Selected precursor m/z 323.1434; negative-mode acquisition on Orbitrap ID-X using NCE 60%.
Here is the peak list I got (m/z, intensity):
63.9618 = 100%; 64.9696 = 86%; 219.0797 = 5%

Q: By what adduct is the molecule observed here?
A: [M-H]-
Q: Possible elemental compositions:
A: C16H24N2O3S (-0.3 ppm), C14H26F2N2S2 (+0.4 ppm), C15H26ClFO4 (+1.0 ppm), C14H26FO5P (+1.5 ppm), C16H22ClFN4 (-3.2 ppm); 19 CHNOPSFCl formulas within 5 ppm
Q: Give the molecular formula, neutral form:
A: C16H24N2O3S
Q: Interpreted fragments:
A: 64.9696 HO2S-, 63.9618 O2S-
Q: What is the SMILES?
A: O=S(=O)(CCc1ccccc1)NC1CN(C2CCOCC2)C1
